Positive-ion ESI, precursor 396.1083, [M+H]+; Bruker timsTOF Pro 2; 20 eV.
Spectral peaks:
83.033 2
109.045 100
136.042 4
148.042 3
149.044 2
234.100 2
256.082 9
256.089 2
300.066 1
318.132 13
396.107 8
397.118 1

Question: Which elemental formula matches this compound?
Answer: C19H19F2NO4S
Question: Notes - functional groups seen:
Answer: amide; benzene ring; aryl fluoride
Question: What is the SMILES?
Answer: O=C(COc1ccc(F)cc1)N(Cc1ccccc1F)C1CCS(=O)(=O)C1
